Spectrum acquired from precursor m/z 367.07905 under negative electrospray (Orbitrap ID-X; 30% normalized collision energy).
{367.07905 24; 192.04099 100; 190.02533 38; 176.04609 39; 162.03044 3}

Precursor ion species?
[M-H]-
Top-ranked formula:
C16H12N6O5
Annotate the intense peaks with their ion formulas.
192.04099 C8H6N3O3-; 190.02533 C8H4N3O3-; 176.04609 C8H6N3O2-; 162.03044 C7H4N3O2-
SMILES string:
O=[N+]([O-])c1ccc2nc(COCc3nc4ccc([N+](=O)[O-])cc4[nH]3)[nH]c2c1
